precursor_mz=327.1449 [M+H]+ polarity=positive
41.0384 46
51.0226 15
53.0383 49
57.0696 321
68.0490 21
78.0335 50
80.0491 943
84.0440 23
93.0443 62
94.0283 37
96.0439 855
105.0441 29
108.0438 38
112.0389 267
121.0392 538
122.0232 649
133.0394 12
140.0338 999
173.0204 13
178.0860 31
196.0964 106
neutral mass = 326.1379
formula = C17H18N4O3
smiles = CC(C)Cn1cccc(-c2nc(Cn3ccccc3=O)no2)c1=O
instrument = Orbitrap ID-X
collision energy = 60% (normalized)
